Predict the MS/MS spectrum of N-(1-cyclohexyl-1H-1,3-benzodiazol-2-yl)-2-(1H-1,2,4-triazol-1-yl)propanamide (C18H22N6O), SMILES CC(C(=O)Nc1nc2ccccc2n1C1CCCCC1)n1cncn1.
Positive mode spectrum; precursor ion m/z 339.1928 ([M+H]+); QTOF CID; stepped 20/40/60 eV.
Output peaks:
92.0497;2 119.0607;13 [C7H7N2+] 133.0737;3 134.0718;8 [C7H8N3+] 160.0875;100 [C9H10N3+]
188.0824;5 [C10H10N3O+] 242.1656;17 [C15H20N3+] 257.1147;17 [C12H13N6O+] 270.1602;3 [C16H20N3O+] 339.1930;51 [C18H23N6O+]
CCS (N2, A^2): 179.6
